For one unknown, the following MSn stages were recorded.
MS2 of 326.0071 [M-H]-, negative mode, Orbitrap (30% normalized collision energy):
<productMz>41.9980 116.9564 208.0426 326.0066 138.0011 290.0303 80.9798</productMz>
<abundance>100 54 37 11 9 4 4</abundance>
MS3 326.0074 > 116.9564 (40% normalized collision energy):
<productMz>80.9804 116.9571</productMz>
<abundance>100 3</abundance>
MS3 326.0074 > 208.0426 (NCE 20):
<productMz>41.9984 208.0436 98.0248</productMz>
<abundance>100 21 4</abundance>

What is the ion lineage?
C14H13ClNO2S2- -(C10H11NO2S)-> C4H2ClS-
C14H13ClNO2S2- -(C4H3ClS)-> C10H10NO2S-
formula: C14H14ClNO2S2
smiles: O=C(NCC1(O)CCCc2sccc21)c1ccc(Cl)s1
